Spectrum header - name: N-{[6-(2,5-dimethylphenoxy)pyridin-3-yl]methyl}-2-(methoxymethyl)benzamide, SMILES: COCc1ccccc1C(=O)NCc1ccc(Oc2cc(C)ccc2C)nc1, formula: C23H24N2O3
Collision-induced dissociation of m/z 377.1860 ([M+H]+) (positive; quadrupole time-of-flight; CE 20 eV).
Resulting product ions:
149.0604 [61%]
200.1072 [2%]
212.1074 [100%]
316.1332 [6%]
345.1593 [10%]
377.1865 [74%]
Ion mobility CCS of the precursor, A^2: 197.6
